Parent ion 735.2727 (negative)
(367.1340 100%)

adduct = [2M-H]-
formula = C17H24N2O5S
instrument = Bruker timsTOF Pro 2
collision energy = 20 eV
ccs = 254.6
